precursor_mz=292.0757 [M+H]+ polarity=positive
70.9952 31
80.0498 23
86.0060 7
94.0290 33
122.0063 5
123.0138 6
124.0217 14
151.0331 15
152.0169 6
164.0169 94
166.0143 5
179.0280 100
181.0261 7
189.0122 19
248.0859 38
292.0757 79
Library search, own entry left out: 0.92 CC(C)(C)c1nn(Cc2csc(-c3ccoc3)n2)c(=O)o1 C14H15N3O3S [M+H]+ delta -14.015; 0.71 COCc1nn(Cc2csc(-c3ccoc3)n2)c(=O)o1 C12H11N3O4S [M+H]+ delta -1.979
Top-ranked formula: C13H13N3O3S
Interpreted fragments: 248.0859 C12H14N3OS+, 164.0169 C8H6NOS+, 152.0169 C7H6NOS+, 124.0217 C6H6NS+, 123.0138 C6H5NS+, 122.0063 C6H4NS+, 86.0060 C3H4NS+
Contained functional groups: furan, thiazole
Report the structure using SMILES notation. CCCc1nn(Cc2csc(-c3ccoc3)n2)c(=O)o1
Instrument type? Bruker timsTOF Pro 2
Collision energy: 20/40/60 eV combined
CCS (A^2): 164.0
